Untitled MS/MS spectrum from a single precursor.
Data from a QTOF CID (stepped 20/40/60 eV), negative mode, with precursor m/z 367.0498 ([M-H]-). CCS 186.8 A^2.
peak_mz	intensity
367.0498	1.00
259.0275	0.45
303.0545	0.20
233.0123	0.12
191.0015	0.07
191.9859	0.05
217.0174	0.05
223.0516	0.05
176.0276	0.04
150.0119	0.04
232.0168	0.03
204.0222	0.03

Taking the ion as [M-H]-, the neutral mass is 367.0498 + 1.0073 = 368.0571 Da.
173 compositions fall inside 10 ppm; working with C16H14ClFN2O5 (-1.2 ppm; RDBE 10).
Consistent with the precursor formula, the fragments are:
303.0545 C15H12ClN2O3-, loss of CHFO2
259.0275 C13H8ClN2O2-, loss of C3H5FO3
233.0123 C11H6ClN2O2-, loss of C5H7FO3
232.0168 C12H7ClNO2-, loss of C4H6FNO3
223.0516 C13H7N2O2-, loss of C3H6ClFO3
217.0174 C11H6ClN2O-, loss of C5H7FO4
176.0276 C10H7ClN-, loss of C6H6FNO5
Fragment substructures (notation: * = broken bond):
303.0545 *c1cccc(Cl)c1-c1noc(C)c1C(=O)N1CCOC(*)C1
With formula C16H14ClFN2O5, the structure that explains the spectrum is Cc1onc(-c2c(F)cccc2Cl)c1C(=O)N1CCOC(C(=O)O)C1.
